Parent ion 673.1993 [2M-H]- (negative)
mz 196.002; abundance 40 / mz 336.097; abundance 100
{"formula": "C14H19N5OS2", "fragments": "196.002 C7H6N3S2-", "smiles": "c1csc(-c2nsc(NC(=O)NC3CCN(C)CC3)n2)c1C", "name": "1-(1-methylpiperidin-4-yl)-3-[3-(3-methylthiophen-2-yl)-1,2,4-thiadiazol-5-yl]urea", "instrument": "Bruker timsTOF Pro 2", "collision_energy": "20/40/60 eV combined", "ccs": "270.1"}
